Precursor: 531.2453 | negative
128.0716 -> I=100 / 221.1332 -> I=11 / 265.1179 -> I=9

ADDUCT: [2M-H]-
FORMULA: C13H18N2O4
PRECURSOR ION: C26H35N4O8-
FRAGMENTS: 265.1179 C13H17N2O4-; 128.0716 C6H10NO2-
SMILES: Cc1noc(C)c1CC(=O)N1CCC(C)(C(=O)O)C1
INSTRUMENT: Bruker timsTOF Pro 2
COLLISION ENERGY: 60 eV
CCS: 218.6
